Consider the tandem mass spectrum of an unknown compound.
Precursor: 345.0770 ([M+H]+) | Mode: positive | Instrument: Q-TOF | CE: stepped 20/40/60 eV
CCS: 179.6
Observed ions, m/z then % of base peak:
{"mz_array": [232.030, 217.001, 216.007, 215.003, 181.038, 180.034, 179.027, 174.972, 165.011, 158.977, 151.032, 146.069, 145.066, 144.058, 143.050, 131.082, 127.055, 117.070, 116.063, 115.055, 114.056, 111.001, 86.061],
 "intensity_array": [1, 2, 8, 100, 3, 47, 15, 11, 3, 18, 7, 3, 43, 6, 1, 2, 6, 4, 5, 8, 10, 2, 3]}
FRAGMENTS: 215.003 C10H9Cl2O+, 158.977 C7H5Cl2+, 145.066 C10H9O+
FORMULA: C15H18Cl2N2O3
RDBE: 7
SMILES: C1CCOc2c(ccc(Cl)c2Cl)C1NC(=O)C(C)NC(C)=O
